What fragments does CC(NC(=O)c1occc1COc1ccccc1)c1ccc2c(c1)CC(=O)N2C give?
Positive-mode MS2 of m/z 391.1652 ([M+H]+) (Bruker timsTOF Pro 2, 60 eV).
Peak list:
high (above 30% of base peak)	146.097 [C10H12N+] 174.092 [C11H12NO+]
mid (5-30%)	91.055 [C7H7+] 117.071 [C9H9+] 118.066 [C8H8N+] 118.077 [C9H10+] 119.086 [C9H11+] 130.066 [C9H8N+] 131.074 [C9H9N+]
low (below 5%)	105.072 [C8H9+] 117.058 [C8H7N+] 129.071 [C10H9+] 159.068 [C10H9NO+]
CCS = 261.3
